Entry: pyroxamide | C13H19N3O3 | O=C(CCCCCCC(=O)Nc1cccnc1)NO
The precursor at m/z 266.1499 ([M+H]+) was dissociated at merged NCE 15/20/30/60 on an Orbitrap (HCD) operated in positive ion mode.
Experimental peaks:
55.054 = 0.06 | 68.049 = 0.07 | 69.070 = 0.02 | 78.034 = 0.10 | 95.060 = 1.00 | 96.044 = 0.05 | 121.040 = 0.07 | 172.097 = 0.03 | 233.129 = 0.27 | 248.140 = 0.15 | 266.150 = 0.61
